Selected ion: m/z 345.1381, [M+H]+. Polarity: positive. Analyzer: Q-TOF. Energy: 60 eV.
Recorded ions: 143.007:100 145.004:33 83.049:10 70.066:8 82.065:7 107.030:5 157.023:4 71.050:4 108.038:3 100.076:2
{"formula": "C16H22ClFN2O3", "groups": "alcohol; urea; benzene ring; aryl fluoride; aryl chloride", "name": "1-[1-(4-chloro-2-fluorophenyl)-2-methylpropyl]-3-[(3-hydroxyoxolan-3-yl)methyl]urea", "smiles": "CC(C)C(NC(=O)NCC1(O)CCOC1)c1ccc(Cl)cc1F"}
